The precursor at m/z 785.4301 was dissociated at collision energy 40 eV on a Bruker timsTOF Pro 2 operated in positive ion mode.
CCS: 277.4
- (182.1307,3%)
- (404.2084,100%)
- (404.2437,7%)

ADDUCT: [2M+Na]+
NEUTRAL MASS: 381.2198
FORMULA: C18H31N5O2S
SMILES: CC(O)CN1CCN(C(=O)NCCc2csc(N3CCCC3)n2)CC1C
